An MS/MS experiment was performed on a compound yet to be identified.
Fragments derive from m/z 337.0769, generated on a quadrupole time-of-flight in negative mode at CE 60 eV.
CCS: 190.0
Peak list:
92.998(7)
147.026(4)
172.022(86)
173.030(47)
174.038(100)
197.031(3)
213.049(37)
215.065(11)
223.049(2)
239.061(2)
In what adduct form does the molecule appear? [M-H]-
Mass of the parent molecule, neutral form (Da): 338.0837
Loss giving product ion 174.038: C7H5N3O2
Based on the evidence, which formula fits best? C17H14N4O2S
rdbe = 13
Structure, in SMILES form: Cc1nc(-c2ccc3c(c2)CCN3C(=O)c2ccc(=O)[nH]n2)cs1
